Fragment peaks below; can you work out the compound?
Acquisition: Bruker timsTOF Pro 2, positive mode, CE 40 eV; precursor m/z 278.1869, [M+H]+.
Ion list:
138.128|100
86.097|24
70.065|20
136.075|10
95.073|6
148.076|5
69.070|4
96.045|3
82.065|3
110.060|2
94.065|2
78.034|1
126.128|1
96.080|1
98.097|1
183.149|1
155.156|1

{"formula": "C15H23N3O2", "smiles": "CCCCC(C(N)=O)N1CCC(Oc2ccccn2)C1"}
